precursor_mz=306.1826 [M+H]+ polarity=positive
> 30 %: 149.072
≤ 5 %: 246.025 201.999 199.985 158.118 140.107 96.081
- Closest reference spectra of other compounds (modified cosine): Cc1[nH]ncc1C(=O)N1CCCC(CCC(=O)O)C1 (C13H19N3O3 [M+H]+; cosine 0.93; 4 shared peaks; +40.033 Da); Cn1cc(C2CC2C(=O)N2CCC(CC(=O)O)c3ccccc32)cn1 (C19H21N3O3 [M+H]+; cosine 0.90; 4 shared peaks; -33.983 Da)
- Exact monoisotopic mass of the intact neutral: 305.1739
- Deduce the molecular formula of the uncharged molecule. C16H23N3O3
- SMILES: O=C(O)CCC1CCCN(C(=O)c2n[nH]c3c2CCCC3)C1
- Instrument: Bruker timsTOF Pro 2
- Collision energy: 40 eV
- Collision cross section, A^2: 171.3
